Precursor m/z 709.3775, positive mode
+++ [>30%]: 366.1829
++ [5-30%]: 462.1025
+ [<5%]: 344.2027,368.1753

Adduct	[2M+Na]+
Neutral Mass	343.1930
Formula	C16H29N3O3S
Precursor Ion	C32H58N6NaO6S2+
Instrument	Bruker timsTOF Pro 2
Collision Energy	40 eV
Ccs	255.4
